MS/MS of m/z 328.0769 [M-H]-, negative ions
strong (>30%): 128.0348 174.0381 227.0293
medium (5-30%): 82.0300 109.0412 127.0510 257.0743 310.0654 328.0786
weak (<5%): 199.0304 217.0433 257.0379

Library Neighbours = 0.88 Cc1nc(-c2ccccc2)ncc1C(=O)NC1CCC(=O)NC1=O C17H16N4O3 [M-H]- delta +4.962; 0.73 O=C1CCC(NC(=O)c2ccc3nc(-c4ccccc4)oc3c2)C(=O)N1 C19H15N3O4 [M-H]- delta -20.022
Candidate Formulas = C11H18F2NO6P (+0.6 ppm), C16H15N3O3S (+2.3 ppm), C13H14ClF2N5O (-4.0 ppm); 71 CHNOPSFCl formulas within 10 ppm
Formula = C16H15N3O3S
Fragments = 310.0654 C16H12N3O2S-; 257.0743 C14H13N2OS-; 227.0293 C12H7N2OS-; 217.0433 C11H9N2OS-; 174.0381 C10H8NS-; 127.0510 C5H7N2O2-; 109.0412 C5H5N2O-; 82.0300 C4H4NO-
Groups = amide, imide, pyridine, thiophene
Name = N-(2,6-dioxopiperidin-3-yl)-2-methyl-6-(thiophen-2-yl)pyridine-3-carboxamide
Smiles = Cc1nc(-c2cccs2)ccc1C(=O)NC1CCC(=O)NC1=O
Instrument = Bruker timsTOF Pro 2
Collision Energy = 40 eV
Ccs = 181.2
